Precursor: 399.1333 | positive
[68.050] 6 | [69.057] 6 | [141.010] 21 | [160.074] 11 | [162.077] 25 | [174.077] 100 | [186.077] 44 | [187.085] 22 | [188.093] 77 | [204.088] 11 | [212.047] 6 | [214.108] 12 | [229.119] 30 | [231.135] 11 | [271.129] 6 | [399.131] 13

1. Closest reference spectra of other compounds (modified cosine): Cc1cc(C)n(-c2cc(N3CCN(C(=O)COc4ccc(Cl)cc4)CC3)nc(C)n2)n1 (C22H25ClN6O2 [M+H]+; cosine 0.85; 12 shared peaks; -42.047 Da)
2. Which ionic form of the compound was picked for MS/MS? [M+H]+
3. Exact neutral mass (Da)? 398.1258
4. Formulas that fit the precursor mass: C12H18F4N8OS (0.0 ppm), C19H19ClN6O2 (+0.6 ppm), C14H24F2N4O3S2 (+0.6 ppm), C25H19FN2S (+1.8 ppm); 83 CHNOPSFCl formulas within 5 ppm
5. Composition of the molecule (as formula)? C19H19ClN6O2
6. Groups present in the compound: amide; benzene ring; piperazine; pyrazole; pyrimidine; aryl chloride
7. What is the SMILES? O=C(COc1ccc(Cl)cc1)N1CCN(c2cc(-n3cccn3)ncn2)CC1
8. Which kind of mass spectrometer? Orbitrap ID-X
9. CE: NCE 45%
